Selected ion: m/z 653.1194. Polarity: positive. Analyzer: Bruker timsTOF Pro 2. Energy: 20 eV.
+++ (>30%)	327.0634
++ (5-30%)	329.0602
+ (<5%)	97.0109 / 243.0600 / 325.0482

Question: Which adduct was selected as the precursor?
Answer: [2M+H]+
Question: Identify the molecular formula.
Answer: C14H15FN2O2S2
Question: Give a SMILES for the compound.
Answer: O=S1(=O)CCCN1c1cc(NCc2ccsc2)ccc1F
Question: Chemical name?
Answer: 2-(2-fluoro-5-{[(thiophen-3-yl)methyl]amino}phenyl)-1lambda6,2-thiazolidine-1,1-dione
